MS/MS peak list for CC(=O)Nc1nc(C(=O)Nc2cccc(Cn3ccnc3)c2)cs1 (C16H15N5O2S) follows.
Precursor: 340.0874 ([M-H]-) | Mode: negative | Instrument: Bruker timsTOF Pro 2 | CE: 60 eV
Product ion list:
Intense: [65.014 [C3HN2-], 70.983, 81.977 [C3NS-], 83.025, 130.055]
Moderate: [67.031 [C3H3N2-], 83.028, 97.995 [C3H2N2S-], 99.004, 107.024, 107.029, 168.057, 196.052, 197.030, 197.083, 221.085]
